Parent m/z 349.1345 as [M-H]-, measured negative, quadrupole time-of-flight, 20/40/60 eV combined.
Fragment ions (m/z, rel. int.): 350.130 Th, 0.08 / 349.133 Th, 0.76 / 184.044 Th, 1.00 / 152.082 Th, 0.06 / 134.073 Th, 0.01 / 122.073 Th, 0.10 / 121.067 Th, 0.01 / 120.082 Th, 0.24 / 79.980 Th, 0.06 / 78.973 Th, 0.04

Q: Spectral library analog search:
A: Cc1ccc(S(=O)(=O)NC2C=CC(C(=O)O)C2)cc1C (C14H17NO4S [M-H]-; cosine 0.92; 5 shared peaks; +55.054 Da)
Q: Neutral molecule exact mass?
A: 350.1413
Q: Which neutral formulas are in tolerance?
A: C16H22N4O3S (+1.5 ppm), C13H20F6N2O2 (-3.2 ppm), C14H27N2O4PS (-3.3 ppm), C9H16F6N8 (+4.5 ppm); 71 CHNOPSFCl formulas within 10 ppm
Q: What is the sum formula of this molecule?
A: C16H22N4O3S
Q: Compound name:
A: 3,4-dimethyl-N-{[(2S,3S)-2-(5-methyl-4H-1,2,4-triazol-3-yl)oxolan-3-yl]methyl}benzene-1-sulfonamide
Q: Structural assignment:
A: Cc1nnc(C2OCCC2CNS(=O)(=O)c2ccc(C)c(C)c2)[nH]1
